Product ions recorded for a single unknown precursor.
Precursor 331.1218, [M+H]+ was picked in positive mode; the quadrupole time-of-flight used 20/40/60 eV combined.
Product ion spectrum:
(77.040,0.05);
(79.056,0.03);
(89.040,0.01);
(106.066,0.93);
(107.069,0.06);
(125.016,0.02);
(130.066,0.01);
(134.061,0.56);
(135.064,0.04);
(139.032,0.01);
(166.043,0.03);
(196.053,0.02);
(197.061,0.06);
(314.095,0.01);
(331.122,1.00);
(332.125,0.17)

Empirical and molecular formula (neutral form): C18H19ClN2O2. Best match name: 4-{[2-(2-chlorophenyl)morpholin-4-yl]methyl}benzamide. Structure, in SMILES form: NC(=O)c1ccc(CN2CCOC(c3ccccc3Cl)C2)cc1.
